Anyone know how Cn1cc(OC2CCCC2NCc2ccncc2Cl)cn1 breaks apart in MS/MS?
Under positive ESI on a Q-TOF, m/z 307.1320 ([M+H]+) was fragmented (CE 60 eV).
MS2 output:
# S (> 30 %)
90.034, 99.000, 126.011
# M (5–30 %)
72.985, 91.042, 114.011
# W (≤ 5 %)
85.980, 107.061
CCS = 172.6
